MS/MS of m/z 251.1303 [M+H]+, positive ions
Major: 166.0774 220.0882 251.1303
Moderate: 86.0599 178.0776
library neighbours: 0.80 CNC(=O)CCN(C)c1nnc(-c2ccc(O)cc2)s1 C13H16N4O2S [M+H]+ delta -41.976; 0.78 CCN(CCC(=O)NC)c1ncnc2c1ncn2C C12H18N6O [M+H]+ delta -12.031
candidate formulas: C12H15FN4O (+0.1 ppm), C12H23FS2 (+2.0 ppm), C14H19ClN2 (-2.6 ppm), C9H16F2N4O2 (-4.4 ppm), C15H14N4 (+4.7 ppm); 6 CHNOPSFCl formulas within 5 ppm
formula: C12H15FN4O
precursor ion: C12H16FN4O+
smiles: CNC(=O)CCNc1nc2ccc(F)cc2n1C
name: 3-[(6-fluoro-1-methyl-1H-1,3-benzodiazol-2-yl)amino]-N-methylpropanamide
instrument: Orbitrap ID-X
collision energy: NCE 20%
